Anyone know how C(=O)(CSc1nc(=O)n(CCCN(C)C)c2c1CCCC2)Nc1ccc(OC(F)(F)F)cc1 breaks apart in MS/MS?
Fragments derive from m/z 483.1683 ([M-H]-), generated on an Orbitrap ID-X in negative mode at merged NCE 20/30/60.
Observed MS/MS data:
**major (above 30% of base peak)** 483.168	409.185	306.127	266.132	181.043	176.032	84.990
**moderate (5-30%)** 324.095	280.148	278.132	264.116	250.014	192.035	180.035	179.027	41.998
